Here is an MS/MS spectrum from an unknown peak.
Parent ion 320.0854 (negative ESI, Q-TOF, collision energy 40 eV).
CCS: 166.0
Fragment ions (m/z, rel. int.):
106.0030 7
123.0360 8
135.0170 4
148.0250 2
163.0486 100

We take [M-H]-, so the intact neutral weighs 320.0854 + 1.0073 = 321.0927 Da.
Mass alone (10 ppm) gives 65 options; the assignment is C12H14F3N3O4, error -3.0 ppm, RDBE 6.
Product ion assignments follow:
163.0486 C6H6F3N2-, loss of C6H7NO4
135.0170 C4H2F3N2-, loss of C8H11NO4
123.0360 C6H4FN2-, loss of C6H9F2NO4
Explained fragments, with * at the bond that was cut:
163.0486 *c1cnn(CC)c1C(F)(F)F
135.0170 *c1cnn(*)c1C(F)(F)F
Annotation: CCn1ncc(C(=O)N2CCOC(C(=O)O)C2)c1C(F)(F)F, C12H14F3N3O4
